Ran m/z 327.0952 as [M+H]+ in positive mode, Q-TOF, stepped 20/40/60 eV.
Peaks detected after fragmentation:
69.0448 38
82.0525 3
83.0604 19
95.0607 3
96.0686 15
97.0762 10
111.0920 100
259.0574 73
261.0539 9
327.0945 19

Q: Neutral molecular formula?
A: C13H18N4O2S2
Q: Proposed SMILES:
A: CCN1CCN(S(=O)(=O)c2cccs2)CC1c1ncc[nH]1
